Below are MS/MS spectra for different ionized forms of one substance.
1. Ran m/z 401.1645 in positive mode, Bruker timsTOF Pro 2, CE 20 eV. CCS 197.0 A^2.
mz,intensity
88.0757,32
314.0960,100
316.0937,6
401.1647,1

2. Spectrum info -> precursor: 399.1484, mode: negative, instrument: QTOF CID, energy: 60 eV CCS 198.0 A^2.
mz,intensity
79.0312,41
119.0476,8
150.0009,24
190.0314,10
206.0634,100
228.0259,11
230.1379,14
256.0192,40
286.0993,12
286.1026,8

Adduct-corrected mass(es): 400.1572 from 401.1645 as [M+H]+; 400.1557 from 399.1484 as [M-H]-.
FORMULA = C20H24N4O3S
FRAGMENTS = from the [M-H]- precursor, 286.1026 C15H16N3OS-; 256.0192 C12H6N3O2S-; 228.0259 C11H6N3OS-; 206.0634 C11H12NOS-; 79.0312 C4H3N2-
NAME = N-[6,6-dimethyl-3-(morpholine-4-carbonyl)-4,5,6,7-tetrahydro-1-benzothiophen-2-yl]pyrazine-2-carboxamide
SMILES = CC1(C)CCc2c(sc(NC(=O)c3cnccn3)c2C(=O)N2CCOCC2)C1
